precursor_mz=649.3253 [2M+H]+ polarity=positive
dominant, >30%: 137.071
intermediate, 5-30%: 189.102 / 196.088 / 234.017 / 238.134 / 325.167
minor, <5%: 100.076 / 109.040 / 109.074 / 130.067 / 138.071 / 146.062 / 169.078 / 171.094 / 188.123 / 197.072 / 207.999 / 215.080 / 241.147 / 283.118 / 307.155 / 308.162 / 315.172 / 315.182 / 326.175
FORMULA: C18H20N4O2
NAME: 3-{4-[5-(propan-2-yl)-1H-pyrazole-4-carbonyl]morpholin-2-yl}benzonitrile
SMILES: CC(C)c1[nH]ncc1C(=O)N1CCOC(c2cccc(C#N)c2)C1
INSTRUMENT: Bruker timsTOF Pro 2
COLLISION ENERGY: 60 eV
CCS: 243.7
